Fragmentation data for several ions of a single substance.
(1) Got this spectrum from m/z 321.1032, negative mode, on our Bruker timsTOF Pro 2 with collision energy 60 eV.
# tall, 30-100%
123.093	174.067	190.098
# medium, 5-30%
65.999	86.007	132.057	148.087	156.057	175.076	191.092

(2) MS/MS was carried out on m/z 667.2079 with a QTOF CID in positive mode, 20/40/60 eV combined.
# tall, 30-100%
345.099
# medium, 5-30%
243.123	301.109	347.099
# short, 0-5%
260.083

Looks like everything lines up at 322.1105 from 321.1032 as [M-H]-, 322.1093 from 667.2079 as [2M+Na]+ neutral.
- Which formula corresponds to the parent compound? C14H18N4O3S
- Determine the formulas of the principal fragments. from the [2M+Na]+ precursor, 345.099 C14H18N4NaO3S+; 301.109 C13H18N4NaOS+
- Which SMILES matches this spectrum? CC(C)c1cc(C(=O)NCCc2nc(C(=O)O)cs2)nn1C
